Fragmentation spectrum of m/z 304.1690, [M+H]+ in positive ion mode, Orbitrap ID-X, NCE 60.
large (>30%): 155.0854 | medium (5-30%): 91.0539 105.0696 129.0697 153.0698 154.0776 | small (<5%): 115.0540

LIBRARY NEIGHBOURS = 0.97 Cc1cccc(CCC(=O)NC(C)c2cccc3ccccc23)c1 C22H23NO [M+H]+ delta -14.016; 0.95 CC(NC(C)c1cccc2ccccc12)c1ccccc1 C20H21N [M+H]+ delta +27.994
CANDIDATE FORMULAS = C13H25N3O3S (+0.2 ppm), C11H19F2N7O (-0.6 ppm), C13H22F5NO (-1.4 ppm), C21H21NO (-1.9 ppm), C14H18FN7 (+3.1 ppm); 9 CHNOPSFCl formulas within 5 ppm
FORMULA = C21H21NO
NAME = N-[1-(2-naphthyl)ethyl]-3-phenylpropanamide
SMILES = CC(NC(=O)CCc1ccccc1)c1ccc2ccccc2c1
